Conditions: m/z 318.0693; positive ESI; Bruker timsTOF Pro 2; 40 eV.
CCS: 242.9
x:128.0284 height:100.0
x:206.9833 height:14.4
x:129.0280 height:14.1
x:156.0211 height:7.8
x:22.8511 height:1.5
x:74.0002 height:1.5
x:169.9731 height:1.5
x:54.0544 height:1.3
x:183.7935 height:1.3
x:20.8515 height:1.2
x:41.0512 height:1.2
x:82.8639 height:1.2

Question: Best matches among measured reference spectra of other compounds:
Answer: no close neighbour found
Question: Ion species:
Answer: [M+Na]+
Question: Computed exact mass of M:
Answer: 295.0802
Question: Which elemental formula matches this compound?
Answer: C10H15F2N3O3S
Question: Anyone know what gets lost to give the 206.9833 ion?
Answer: C4H11F2N
Question: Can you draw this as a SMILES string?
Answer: o1nc(N)c(S(=O)(=O)NC2CCC(F)(F)CC2)c1C
